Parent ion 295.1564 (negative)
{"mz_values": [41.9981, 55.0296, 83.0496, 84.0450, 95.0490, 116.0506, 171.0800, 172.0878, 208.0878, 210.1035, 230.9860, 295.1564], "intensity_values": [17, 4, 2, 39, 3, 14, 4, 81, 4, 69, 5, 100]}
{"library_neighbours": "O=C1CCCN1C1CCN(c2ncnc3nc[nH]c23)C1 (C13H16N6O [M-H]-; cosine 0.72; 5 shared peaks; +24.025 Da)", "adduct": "[M-H]-", "candidate_formulas": "C17H20N4O (-0.1 ppm), C9H22ClFN8 (-1.1 ppm), C12H20F4N4 (+4.3 ppm), C16H24O5 (+4.4 ppm); 9 CHNOPSFCl formulas within 5 ppm", "formula": "C17H20N4O", "fragments": "210.1035 C13H12N3-; 208.0878 C13H10N3-; 172.0878 C10H10N3-; 171.0800 C10H9N3-; 84.0450 C4H6NO-; 41.9981 CNO-", "diagnostic_ions": "41.9981 = cyanate", "rdbe": "10", "smiles": "O=C(NC1CCc2nnc(Cc3ccccc3)n2C1)C1CC1", "instrument": "Orbitrap ID-X, MSn scans merged into one pseudo-MS2", "collision_energy": "stepped or merged NCE 20/40/45/60"}
